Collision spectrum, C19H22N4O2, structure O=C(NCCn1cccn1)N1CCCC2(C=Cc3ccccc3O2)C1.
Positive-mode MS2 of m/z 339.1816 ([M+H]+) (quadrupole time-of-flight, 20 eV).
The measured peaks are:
[
picco 138.0670 int. 40 <C6H8N3O+>
picco 202.1233 int. 100 <C13H16NO+>
picco 228.1026 int. 3 <C14H14NO2+>
picco 271.1452 int. 14 <C16H19N2O2+>
picco 339.1826 int. 14 <C19H23N4O2+>
]
